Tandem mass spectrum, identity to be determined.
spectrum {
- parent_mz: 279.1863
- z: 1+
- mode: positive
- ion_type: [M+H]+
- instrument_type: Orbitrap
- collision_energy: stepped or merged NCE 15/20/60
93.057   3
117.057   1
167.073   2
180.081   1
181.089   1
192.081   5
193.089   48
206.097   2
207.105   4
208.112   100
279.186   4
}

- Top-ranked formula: C19H22N2
- Structure, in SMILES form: Cc1ccc(C(=CCN2CCCC2)c2ccccn2)cc1
- Chemical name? triprolidine
